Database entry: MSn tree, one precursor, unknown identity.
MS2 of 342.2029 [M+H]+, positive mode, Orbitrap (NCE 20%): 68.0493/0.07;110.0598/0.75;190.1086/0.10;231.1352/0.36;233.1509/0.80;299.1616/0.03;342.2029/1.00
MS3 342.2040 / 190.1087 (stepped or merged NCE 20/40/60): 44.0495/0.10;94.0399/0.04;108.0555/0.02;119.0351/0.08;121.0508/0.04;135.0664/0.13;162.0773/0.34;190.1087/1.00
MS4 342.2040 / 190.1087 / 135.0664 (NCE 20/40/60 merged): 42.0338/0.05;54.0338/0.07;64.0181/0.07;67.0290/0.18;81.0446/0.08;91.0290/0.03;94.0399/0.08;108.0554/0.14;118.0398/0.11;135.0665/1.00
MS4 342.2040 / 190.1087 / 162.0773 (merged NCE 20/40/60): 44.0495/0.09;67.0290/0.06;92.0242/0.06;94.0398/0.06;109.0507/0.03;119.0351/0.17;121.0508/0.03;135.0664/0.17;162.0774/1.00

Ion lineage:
C17H24N7O+, minus C8H12N2O gives C9H12N5+, minus C3H5N gives C6H7N4+
C17H24N7O+, minus C8H12N2O gives C9H12N5+, minus C2H4 gives C7H8N5+
FORMULA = C17H23N7O
SMILES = CCn1cnc2c(N3CCN(Cc4c(C)noc4C)CC3)ncnc21
